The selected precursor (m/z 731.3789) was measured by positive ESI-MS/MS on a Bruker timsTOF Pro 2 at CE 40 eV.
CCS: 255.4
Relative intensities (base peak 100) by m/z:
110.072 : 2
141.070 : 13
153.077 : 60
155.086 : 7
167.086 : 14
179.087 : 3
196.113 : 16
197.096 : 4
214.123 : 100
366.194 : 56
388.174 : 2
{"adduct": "[2M+H]+", "formula": "C20H23N5O2", "fragments": "366.194 C20H24N5O2+; 214.123 C14H16NO+; 153.077 C6H9N4O+", "name": "N-[(4-ethyl-4H-1,2,4-triazol-3-yl)methyl]-3-[(naphthalen-1-yl)methoxy]azetidine-1-carboxamide", "smiles": "CCn1cnnc1CNC(=O)N1CC(OCc2cccc3ccccc23)C1"}
